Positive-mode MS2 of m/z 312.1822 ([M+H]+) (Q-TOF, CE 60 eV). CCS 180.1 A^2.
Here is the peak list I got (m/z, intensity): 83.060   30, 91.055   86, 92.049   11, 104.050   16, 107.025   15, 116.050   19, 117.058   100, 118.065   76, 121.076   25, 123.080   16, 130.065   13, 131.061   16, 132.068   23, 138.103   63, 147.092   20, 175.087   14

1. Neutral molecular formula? C17H21N5O
2. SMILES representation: CCc1nc(C)cc(NC2CC(=O)N(C)C2c2cccnc2)n1
3. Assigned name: (4R,5S)-4-[(2-ethyl-6-methylpyrimidin-4-yl)amino]-1-methyl-5-(pyridin-3-yl)pyrrolidin-2-one
